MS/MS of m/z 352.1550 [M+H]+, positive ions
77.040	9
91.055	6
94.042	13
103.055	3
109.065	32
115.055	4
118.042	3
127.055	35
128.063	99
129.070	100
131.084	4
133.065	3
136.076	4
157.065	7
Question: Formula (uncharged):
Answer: C21H21NO4
Question: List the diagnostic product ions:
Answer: 91.055 = benzyl/tropylium; 77.040 = phenyl
Question: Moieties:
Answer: carboxylic acid; amide; methoxy; benzene ring
Question: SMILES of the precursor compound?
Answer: COc1cccc(C(CC(=O)O)NC(=O)C2C3Cc4ccccc4C32)c1
Question: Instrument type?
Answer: Bruker timsTOF Pro 2
Question: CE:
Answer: 60 eV
Question: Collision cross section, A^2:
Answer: 191.8
